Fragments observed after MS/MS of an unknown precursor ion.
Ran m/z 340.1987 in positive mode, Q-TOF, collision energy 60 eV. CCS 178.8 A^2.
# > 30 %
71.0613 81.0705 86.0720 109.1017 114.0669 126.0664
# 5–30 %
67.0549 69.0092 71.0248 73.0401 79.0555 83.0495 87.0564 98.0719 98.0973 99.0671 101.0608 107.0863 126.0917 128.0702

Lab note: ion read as [M+H]+, so M = 340.1987 - 1.0073 = 339.1914 Da.
26 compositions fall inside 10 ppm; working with C15H25N5O4 (+2.3 ppm; RDBE 6).
Can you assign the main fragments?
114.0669 C4H8N3O+, loss of C11H18N2O3
109.1017 C8H13+, loss of C7H13N5O4
86.0720 C3H8N3+, loss of C12H18N2O4
81.0705 C6H9+, loss of C9H17N5O4
71.0613 C3H7N2+, loss of C12H19N3O4
Answer: C15H25N5O4, CC(NC(=O)NCc1nc(N(C)C)no1)C1CC(C(=O)O)C1(C)C
